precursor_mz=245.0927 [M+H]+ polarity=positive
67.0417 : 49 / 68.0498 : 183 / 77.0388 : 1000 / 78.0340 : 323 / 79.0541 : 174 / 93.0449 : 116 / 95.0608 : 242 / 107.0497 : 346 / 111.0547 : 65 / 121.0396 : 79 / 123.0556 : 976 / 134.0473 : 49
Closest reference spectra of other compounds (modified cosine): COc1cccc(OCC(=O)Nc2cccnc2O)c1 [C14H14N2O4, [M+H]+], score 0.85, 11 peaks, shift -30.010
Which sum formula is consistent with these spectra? C13H12N2O3
MS2 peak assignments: 123.0556 C6H7N2O+; 107.0497 C7H7O+; 95.0608 C5H7N2+; 78.0340 C5H4N+; 77.0388 C6H5+
Double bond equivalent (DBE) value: 9
Substructures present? amide; benzene ring; pyridine
Report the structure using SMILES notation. O=C(COc1ccccc1)Nc1cccnc1O
Instrument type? Bruker timsTOF Pro 2
CE: 40 eV
Collision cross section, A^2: 155.3
